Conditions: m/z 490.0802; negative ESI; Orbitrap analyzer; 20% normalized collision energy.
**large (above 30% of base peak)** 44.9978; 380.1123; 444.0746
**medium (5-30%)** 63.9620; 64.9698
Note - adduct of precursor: [M+HCOO]-. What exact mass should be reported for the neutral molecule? 445.0818. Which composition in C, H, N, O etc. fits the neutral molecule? C22H20FNO4S2. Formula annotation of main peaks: 444.0746 C22H19FNO4S2-, 380.1123 C22H19FNO2S-, 64.9698 HO2S-, 63.9620 O2S-. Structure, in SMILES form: O=C(c1cccc(Oc2ccc(F)cc2)c1)N1CCC(c2cccs2)S(=O)(=O)CC1.
